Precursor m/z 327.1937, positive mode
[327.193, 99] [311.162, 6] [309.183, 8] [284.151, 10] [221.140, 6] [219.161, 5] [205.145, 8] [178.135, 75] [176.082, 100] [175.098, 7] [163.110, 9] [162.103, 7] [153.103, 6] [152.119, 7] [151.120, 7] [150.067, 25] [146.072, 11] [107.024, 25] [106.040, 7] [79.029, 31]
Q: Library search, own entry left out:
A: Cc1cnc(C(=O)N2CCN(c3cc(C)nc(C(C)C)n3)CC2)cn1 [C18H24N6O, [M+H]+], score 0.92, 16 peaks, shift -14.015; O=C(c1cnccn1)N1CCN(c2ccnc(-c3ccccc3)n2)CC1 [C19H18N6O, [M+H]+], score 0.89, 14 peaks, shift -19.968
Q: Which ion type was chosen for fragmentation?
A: [M+H]+
Q: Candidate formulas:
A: C17H22N6O (+2.8 ppm), C21H26O3 (-5.4 ppm), C22H24F2 (+5.6 ppm), C14H32ClN2O2P (-7.9 ppm); 32 CHNOPSFCl formulas within 10 ppm
Q: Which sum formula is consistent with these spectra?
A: C17H22N6O
Q: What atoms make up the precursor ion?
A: C17H23N6O+
Q: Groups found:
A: amide, piperazine, pyrimidine
Q: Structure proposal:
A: Cc1cc(N2CCN(C(=O)c3cnccn3)CC2)nc(C(C)C)n1
Q: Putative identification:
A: 4-methyl-2-(propan-2-yl)-6-[4-(pyrazine-2-carbonyl)piperazin-1-yl]pyrimidine
Q: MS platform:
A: Bruker timsTOF Pro 2
Q: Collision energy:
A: 40 eV
Q: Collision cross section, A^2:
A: 185.8
